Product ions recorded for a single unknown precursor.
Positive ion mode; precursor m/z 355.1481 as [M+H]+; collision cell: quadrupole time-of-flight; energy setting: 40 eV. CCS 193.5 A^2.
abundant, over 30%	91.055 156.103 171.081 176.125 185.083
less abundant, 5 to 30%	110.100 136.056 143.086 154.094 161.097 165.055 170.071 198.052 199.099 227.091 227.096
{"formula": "C20H22N2O2S", "smiles": "CC(C)c1cccc2c1CCN(S(=O)(=O)Cc1cccc(C#N)c1)C2"}
